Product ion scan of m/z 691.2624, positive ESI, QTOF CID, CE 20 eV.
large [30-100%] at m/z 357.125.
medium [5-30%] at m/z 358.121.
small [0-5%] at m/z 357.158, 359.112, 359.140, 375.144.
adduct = [2M+Na]+
neutral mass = 334.1351
formula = C17H22N2O3S
